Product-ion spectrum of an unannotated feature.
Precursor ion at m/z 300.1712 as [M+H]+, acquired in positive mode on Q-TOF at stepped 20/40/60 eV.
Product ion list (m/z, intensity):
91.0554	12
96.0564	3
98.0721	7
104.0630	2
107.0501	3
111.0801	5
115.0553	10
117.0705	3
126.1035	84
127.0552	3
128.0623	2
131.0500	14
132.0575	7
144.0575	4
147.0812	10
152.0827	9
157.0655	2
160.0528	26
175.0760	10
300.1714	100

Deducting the [M+H]+ adduct from the precursor gives 300.1712 - 1.0073 = 299.1639 Da.
We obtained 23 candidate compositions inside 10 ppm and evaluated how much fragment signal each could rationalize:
C10H21N9S -0.5 ppm, 94%
C17H21N3O2 +1.8 ppm, 100%
C12H22ClN7 +4.7 ppm, 86%
best_formula=C17H21N3O2 ppm_error=+1.8 rdbe=9
Annotated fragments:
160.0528 C8H6N3O+, loss of C9H16O
147.0812 C10H11O+, loss of C7H11N3O
131.0500 C9H7O+, loss of C8H15N3O
126.1035 C6H12N3+, loss of C11H10O2
91.0554 C7H7+, loss of C10H15N3O2; benzyl/tropylium
Answer: rac-(1R,2R)-N-(3-ethyl-1-methyl-1H-pyrazol-5-yl)-2-(2-methoxyphenyl)cyclopropane-1-carboxamide; C17H21N3O2; c1ccc(C2CC2C(=O)Nc2cc(CC)nn2C)c(OC)c1
